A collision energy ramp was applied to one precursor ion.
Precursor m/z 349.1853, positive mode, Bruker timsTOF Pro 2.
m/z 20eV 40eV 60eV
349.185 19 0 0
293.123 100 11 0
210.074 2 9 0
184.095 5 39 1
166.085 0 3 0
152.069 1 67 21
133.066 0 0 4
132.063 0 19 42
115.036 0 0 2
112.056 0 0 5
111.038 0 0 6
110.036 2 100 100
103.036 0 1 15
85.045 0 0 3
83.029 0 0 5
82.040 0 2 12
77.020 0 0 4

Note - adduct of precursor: [M+H]+. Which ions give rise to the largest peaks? 293.123 C11H16F3N4O2+, 184.095 C7H13F3NO+, 152.069 C6H9F3N+, 132.063 C6H8F2N+, 103.036 C5H5F2+, 82.040 C3H4N3+. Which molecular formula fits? C15H23F3N4O2. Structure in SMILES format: COC1(C(F)(F)F)CCN(C(=O)Nc2cnn(C(C)(C)C)c2)CC1. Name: N-(1-tert-butyl-1H-pyrazol-4-yl)-4-methoxy-4-(trifluoromethyl)piperidine-1-carboxamide.
